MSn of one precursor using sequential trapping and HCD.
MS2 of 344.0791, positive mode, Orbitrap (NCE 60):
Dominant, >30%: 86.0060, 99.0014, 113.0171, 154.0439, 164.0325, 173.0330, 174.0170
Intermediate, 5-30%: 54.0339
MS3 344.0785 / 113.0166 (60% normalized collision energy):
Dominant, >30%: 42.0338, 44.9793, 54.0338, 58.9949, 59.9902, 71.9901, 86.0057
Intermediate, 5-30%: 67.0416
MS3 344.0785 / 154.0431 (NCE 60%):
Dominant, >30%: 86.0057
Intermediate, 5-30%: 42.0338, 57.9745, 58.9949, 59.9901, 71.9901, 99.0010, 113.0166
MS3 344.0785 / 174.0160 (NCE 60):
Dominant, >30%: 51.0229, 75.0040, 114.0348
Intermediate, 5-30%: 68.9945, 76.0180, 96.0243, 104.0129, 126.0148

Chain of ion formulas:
C13H13F3N5OS+, minus C9H8F3N3O gives C4H5N2S+
C13H13F3N5OS+, minus C7H5F3N2O gives C6H8N3S+
C13H13F3N5OS+, minus C6H10N4S gives C7H3F3NO+
adduct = [M+H]+
formula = C13H12F3N5OS
smiles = Cc1nnc(N2CC(NC(=O)c3ccc(C(F)(F)F)nc3)C2)s1
